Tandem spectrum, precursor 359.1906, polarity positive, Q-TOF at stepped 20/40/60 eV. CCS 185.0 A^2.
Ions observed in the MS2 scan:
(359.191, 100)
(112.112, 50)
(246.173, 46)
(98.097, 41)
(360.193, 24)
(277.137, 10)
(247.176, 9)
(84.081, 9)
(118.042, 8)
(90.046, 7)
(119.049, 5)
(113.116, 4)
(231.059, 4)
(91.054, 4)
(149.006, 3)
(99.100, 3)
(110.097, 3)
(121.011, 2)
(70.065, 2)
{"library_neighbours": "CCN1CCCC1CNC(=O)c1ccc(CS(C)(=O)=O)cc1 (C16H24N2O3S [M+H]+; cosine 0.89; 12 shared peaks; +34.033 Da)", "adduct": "[M+H]+", "formula": "C19H26N4OS", "smiles": "CCN1CCCC1CNC(=O)c1cccc(CSc2nccn2C)c1"}
